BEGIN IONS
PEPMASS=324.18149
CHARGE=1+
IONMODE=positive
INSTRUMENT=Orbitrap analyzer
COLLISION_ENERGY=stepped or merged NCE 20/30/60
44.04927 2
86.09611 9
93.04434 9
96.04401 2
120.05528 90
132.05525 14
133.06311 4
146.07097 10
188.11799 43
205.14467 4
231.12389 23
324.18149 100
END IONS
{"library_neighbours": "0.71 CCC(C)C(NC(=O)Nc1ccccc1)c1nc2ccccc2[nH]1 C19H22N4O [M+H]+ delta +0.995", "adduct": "[M+H]+", "candidate_formulas": "C18H21N5O (-1.2 ppm), C13H21F4N5 (+2.8 ppm), C15H27F2NO2S (+3.6 ppm); 11 CHNOPSFCl formulas within 5 ppm", "formula": "C18H21N5O", "precursor_ion": "C18H22N5O+", "fragments": "231.12389 C12H15N4O+, 188.11799 C11H14N3+, 120.05528 C6H6N3+", "groups": "urea; benzene ring; pyridine", "smiles": "CC(C)CC(NC(=O)Nc1ccccc1)c1nnc2ccccn12"}
